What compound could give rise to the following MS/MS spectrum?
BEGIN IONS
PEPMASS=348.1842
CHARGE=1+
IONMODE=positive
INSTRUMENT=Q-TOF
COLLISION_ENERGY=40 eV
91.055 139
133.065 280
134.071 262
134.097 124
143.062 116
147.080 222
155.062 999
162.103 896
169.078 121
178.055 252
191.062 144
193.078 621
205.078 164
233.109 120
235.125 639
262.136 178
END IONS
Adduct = [M+H]+
Formula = C17H22FN5O2
Smiles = c1(C2CN(c3nc(OC)ccc3F)CC2C2CC2)nc(COC)n[nH]1
